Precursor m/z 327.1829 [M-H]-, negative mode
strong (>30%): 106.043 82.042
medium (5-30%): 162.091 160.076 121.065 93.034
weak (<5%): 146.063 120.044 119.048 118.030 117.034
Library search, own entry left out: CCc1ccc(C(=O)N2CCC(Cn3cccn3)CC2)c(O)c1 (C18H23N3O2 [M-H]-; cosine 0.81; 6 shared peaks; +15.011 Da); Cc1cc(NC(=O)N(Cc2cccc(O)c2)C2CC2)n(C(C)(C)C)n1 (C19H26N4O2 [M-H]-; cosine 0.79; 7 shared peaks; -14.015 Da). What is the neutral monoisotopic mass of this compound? 328.1899. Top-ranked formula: C18H24N4O2. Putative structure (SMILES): CC1COc2ccccc2CN1C(=O)Nc1ccnn1C(C)(C)C. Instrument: Bruker timsTOF Pro 2. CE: 60 eV. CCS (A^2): 182.6.
